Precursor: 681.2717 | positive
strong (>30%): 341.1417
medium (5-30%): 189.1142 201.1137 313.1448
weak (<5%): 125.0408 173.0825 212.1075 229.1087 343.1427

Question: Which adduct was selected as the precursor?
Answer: [2M+H]+
Question: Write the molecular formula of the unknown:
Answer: C18H17FN4O2
Question: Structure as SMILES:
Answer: CCn1cnnc1-c1ccccc1NC(=O)COc1ccccc1F
Question: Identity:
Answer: N-[2-(4-ethyl-4H-1,2,4-triazol-3-yl)phenyl]-2-(2-fluorophenoxy)acetamide
Question: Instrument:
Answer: Bruker timsTOF Pro 2
Question: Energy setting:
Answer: 20/40/60 eV combined
